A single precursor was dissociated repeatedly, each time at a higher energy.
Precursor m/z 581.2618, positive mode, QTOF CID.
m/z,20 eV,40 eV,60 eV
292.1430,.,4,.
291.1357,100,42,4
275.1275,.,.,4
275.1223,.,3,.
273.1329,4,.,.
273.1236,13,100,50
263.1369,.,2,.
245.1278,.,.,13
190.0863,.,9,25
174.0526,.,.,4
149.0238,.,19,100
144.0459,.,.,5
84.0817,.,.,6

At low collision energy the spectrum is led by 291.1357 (C15H19N2O4+); at high energy, 149.0238 (C8H5O3+) takes over.
1. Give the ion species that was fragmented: [2M+H]+
2. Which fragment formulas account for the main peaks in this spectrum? 291.1357 C15H19N2O4+; 273.1236 C15H17N2O3+; 245.1278 C14H17N2O2+; 190.0863 C11H12NO2+; 149.0238 C8H5O3+
3. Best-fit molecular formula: C15H18N2O4
4. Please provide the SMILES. CCN1CCCN(C(=O)c2cccc(C(=O)O)c2)CC1=O
